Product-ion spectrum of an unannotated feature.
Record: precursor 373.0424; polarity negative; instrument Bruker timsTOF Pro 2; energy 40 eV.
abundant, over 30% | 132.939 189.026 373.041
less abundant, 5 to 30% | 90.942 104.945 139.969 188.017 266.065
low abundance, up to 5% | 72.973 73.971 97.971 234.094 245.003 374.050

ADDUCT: [M-H]-
NEUTRAL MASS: 374.0492
PRECURSOR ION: C18H14ClN2O3S-
FORMULA: C18H15ClN2O3S
GROUPS: amide, phenol, benzene ring, aryl chloride
SMILES: CC(NC(=O)c1snc(O)c1Cl)c1ccc(Oc2ccccc2)cc1
